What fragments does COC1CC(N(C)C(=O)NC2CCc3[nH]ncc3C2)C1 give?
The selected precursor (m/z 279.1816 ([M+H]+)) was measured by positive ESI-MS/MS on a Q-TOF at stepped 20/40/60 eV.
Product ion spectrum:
84.0814	24	C5H10N+
85.0654	41	C5H9O+
94.0657	6	C6H8N+
116.1077	100	C6H14NO+
121.0766	20	C7H9N2+
142.0867	3	C7H12NO2+
164.0827	7	C8H10N3O+
279.1823	10	C14H23N4O2+
CCS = 166.5
